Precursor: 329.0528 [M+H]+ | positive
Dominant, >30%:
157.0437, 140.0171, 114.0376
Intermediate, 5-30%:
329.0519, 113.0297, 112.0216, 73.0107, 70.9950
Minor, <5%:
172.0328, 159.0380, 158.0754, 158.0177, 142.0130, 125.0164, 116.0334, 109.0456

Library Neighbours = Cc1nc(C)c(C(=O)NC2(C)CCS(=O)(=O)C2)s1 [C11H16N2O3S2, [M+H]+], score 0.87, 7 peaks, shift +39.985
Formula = C14H14ClFN2O2S
Precursor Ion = C14H15ClFN2O2S+
Fragments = 158.0177 C7H6ClFN+; 114.0376 C5H8NS+; 112.0216 C5H6NS+
Smiles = c1(C(CO)NC(=O)c2sc(C)nc2C)ccc(Cl)c(F)c1
Instrument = Bruker timsTOF Pro 2
Collision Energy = 40 eV
Ccs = 180.3
